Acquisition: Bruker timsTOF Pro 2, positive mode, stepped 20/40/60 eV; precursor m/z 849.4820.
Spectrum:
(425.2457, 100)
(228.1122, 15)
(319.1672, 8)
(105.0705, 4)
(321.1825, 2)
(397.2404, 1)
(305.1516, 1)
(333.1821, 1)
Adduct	[2M+H]+
Neutral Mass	424.2375
Precursor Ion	C52H57N12+
Fragments	425.2457 C26H29N6+, 319.1672 C18H19N6+, 228.1122 C11H12N6+
Formula	C26H28N6
Rdbe	16
Groups	tertiary amine, benzene ring, pyridine, piperazine
Smiles	Cc1ccccc1Cn1c(-c2ccccn2)nnc1N1CCN(Cc2ccccc2)CC1
